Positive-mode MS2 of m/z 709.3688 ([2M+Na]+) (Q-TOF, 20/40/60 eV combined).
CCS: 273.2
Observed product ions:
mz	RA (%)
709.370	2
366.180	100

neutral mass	343.1896
formula	C19H25N3O3
